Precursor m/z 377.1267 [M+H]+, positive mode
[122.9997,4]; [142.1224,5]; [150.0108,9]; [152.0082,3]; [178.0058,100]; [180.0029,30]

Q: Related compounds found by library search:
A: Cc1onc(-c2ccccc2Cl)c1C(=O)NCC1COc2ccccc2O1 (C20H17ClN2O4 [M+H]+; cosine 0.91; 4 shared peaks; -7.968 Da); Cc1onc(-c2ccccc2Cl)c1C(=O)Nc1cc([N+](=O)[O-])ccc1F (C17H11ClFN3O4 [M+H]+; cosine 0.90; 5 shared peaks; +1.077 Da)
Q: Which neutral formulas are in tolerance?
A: C19H21ClN2O4 (+1.2 ppm), C15H28ClF2O2PS (-2.7 ppm), C13H27F2N2O2PS2 (-6.8 ppm), C24H21ClO2 (-9.5 ppm); 131 CHNOPSFCl formulas within 10 ppm
Q: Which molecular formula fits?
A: C19H21ClN2O4
Q: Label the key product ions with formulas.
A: 178.0058 C9H5ClNO+; 150.0108 C8H5ClN+; 142.1224 C8H16NO+
Q: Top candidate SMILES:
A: O=C(OCC(=O)N1CCOC2CCCCC21)c1cc2cc(Cl)ccc2[nH]1
Q: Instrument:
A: Bruker timsTOF Pro 2
Q: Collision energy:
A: 40 eV
Q: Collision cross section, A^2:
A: 194.8
